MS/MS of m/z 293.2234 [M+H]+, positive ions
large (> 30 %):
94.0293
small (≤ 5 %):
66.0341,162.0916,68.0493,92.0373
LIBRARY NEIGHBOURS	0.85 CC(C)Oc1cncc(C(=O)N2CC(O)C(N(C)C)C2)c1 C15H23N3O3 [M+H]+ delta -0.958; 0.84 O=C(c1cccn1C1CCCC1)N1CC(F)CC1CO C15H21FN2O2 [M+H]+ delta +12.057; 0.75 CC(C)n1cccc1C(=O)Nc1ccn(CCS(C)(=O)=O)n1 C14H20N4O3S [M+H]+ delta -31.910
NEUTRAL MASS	292.2151
FORMULA	C17H28N2O2
SMILES	CC(C)CC(CO)N(C)C(=O)c1cccn1C1CCCC1
NAME	1-cyclopentyl-N-(1-hydroxy-4-methylpentan-2-yl)-N-methyl-1H-pyrrole-2-carboxamide
INSTRUMENT	Bruker timsTOF Pro 2
COLLISION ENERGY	60 eV
